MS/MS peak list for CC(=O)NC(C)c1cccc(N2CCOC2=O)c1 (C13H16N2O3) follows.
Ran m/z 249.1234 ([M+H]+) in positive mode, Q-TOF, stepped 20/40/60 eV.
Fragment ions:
77.0381 [14%][C6H5+] 103.0560 [26%][C8H7+] 104.0623 [20%][C8H8+] 105.0692 [19%][C8H9+] 118.0659 [39%][C8H8N+] 130.0653 [43%][C9H8N+] 131.0739 [19%][C9H9N+] 190.0875 [100%][C11H12NO2+]
